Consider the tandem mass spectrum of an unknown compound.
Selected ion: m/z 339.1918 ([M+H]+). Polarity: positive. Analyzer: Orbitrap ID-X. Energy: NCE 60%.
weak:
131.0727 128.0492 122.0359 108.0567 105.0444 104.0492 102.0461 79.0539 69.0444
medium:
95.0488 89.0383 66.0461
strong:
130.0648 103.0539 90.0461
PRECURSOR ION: C18H23N6O+
FORMULA: C18H22N6O
RDBE: 11
SMILES: OC1CC(Cn2cccn2)CC1NCc1ccc(-n2ccnn2)cc1
